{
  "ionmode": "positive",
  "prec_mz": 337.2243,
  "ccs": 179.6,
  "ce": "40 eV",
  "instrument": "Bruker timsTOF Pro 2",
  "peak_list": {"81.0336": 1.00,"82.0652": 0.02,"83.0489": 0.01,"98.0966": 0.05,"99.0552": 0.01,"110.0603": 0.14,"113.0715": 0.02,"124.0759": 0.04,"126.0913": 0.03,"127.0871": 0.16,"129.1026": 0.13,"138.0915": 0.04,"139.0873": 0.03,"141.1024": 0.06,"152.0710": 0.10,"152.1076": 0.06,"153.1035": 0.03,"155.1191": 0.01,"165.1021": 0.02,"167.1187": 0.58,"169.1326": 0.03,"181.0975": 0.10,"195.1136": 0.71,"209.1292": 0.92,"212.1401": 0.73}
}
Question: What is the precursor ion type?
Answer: [M+H]+
Question: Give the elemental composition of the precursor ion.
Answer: C17H29N4O3+
Question: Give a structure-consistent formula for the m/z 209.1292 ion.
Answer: C11H17N2O2+
Question: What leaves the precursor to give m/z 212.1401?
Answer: C7H11NO
Question: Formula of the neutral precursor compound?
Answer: C17H28N4O3
Question: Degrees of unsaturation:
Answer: 6
Question: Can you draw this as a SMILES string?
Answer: CCN(Cc1ccoc1)C(=O)NCCCN1CCCC(C(N)=O)C1
